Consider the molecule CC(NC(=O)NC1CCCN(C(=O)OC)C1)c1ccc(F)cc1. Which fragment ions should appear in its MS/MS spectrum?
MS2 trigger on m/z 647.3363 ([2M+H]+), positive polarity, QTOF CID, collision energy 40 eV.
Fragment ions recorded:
142.0866,40 (C7H12NO2+)
142.0984,5 (C6H12N3O+)
153.0668,3
153.0707,2
159.1135,100 (C7H15N2O2+)
185.0923,76 (C8H13N2O3+)
202.1200,18 (C8H16N3O3+)
Collision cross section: 241.3
